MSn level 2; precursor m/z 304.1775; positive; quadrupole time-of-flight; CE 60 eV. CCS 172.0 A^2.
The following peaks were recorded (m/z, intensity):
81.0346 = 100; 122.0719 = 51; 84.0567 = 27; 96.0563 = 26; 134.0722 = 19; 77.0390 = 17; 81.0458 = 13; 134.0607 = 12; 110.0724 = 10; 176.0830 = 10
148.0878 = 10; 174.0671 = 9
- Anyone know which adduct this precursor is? [M+H]+
- What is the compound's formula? C15H21N5O2
- Putative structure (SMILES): Cc1nnc2n1CC(CN(C)C)N(C(=O)Cc1ccoc1)C2
